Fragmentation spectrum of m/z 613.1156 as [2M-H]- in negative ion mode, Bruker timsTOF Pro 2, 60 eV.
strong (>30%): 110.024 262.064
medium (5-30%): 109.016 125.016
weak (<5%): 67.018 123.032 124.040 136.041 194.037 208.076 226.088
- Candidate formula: C15H14ClNO4
- Precursor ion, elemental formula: C30H27Cl2N2O8-
- Rings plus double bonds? 9
- Write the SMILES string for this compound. O=C(O)c1ccc(C(=O)NCCCc2ccccc2Cl)o1
